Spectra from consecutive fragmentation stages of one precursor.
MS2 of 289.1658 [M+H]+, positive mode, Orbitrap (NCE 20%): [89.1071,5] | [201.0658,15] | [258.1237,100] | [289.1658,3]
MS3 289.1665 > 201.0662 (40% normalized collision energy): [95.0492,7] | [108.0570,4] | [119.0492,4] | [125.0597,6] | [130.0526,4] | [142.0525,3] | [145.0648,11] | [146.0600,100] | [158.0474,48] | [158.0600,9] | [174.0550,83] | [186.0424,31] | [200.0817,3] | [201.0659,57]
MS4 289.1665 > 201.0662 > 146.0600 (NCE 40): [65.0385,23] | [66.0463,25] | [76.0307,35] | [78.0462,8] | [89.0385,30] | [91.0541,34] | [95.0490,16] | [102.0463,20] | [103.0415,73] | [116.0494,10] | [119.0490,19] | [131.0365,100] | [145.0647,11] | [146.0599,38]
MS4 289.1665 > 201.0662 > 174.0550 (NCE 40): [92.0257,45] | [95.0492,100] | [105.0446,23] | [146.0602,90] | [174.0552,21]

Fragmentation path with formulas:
C15H21N4O2+ -(C4H12N2)-> C11H9N2O2+ -(C2HNO)-> C9H8NO+
C15H21N4O2+ -(C4H12N2)-> C11H9N2O2+ -(CHN)-> C10H8NO2+
1. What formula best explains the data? C15H20N4O2
2. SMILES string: CNCCN(C)C(=O)c1cn[nH]c1-c1ccc(OC)cc1
